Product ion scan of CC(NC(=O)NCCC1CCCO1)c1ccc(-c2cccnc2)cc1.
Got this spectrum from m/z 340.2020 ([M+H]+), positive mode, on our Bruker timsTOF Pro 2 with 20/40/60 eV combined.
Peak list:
# strong
116.1075 [C6H14NO+] / 182.0965 [C13H12N+] / 225.1031 [C14H13N2O+]
# medium
155.0738 [C11H9N+] / 167.0736 [C12H9N+] / 181.0782 [C12H9N2+] / 340.2025 [C20H26N3O2+]
# weak
81.0709 [C6H9+] / 99.0809 [C6H11O+] / 142.0868 [C7H12NO2+] / 159.1136 [C7H15N2O2+] / 180.0815 [C13H10N+] / 199.1238 [C13H15N2+]
CCS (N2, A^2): 198.5
